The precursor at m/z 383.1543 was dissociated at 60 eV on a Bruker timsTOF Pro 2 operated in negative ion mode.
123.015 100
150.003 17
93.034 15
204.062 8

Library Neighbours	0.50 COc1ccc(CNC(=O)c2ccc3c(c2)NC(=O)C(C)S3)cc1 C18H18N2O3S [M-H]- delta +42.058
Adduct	[M-H]-
Formula	C20H24N4O2S
Fragments	204.062 C10H10N3S-; 150.003 C7H4NOS-; 123.015 C6H5NS-; 93.034 C6H5O-
Smiles	C1CC(C(=O)Nc2ccc(Sc3nccn3C)cc2)CCN1C(=O)C1CC1
